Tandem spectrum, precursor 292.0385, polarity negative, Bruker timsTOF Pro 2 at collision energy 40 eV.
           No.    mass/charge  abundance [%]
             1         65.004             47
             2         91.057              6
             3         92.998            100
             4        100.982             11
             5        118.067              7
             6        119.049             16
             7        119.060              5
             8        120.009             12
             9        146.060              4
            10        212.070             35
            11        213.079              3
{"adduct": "[M-H]-", "formula": "C14H12ClNO4", "smiles": "O=C(NC(Cc1ccccc1)C(=O)O)c1ccc(Cl)o1"}
